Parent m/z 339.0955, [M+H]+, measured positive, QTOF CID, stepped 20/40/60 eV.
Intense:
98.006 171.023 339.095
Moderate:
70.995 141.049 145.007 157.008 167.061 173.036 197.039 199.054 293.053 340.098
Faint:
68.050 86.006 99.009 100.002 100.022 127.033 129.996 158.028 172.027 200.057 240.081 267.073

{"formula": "C14H18N4O2S2", "groups": "ester; tertiary amine; aniline nitrogen; piperazine; thiazole", "name": "ethyl 2-{4-[(1,3-thiazol-4-yl)methyl]piperazin-1-yl}-1,3-thiazole-5-carboxylate", "smiles": "c1nc(N2CCN(Cc3cscn3)CC2)sc1C(=O)OCC"}
